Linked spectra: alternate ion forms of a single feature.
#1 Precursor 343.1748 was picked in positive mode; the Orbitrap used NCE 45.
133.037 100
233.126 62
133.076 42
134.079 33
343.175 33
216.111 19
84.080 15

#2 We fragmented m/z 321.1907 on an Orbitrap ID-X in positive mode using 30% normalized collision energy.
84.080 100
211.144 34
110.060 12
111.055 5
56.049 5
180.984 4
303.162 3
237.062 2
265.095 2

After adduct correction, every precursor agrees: 320.1856 from 343.1748 as [M+Na]+, 320.1834 from 321.1907 as [M+H]+.
Which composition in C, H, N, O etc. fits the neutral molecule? C16H24N4O3
Which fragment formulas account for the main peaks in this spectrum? from the [M+H]+ precursor, 211.144 C11H19N2O2+; 111.055 C5H7N2O+; 110.060 C6H8NO+; 84.080 C5H10N+; 56.049 C3H6N+
Structure, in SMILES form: Cc1cnc(OC2CCN(C(=O)NCC3CCCO3)CC2)nc1
